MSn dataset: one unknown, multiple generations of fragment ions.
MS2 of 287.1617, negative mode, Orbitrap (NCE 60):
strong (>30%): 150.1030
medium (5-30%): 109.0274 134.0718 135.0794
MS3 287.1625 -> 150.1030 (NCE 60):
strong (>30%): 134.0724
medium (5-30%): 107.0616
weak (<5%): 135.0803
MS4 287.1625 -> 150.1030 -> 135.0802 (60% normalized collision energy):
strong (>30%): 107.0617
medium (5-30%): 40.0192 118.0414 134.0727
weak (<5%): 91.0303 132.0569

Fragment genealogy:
C14H19N6O- -(C6H7N3O)-> C8H12N3- -(CH3)-> C7H9N3-
ADDUCT: [M-H]-
FORMULA: C14H20N6O
SMILES: Cn1cc(CNC(=O)Nc2cnc(C(C)(C)C)nc2)cn1
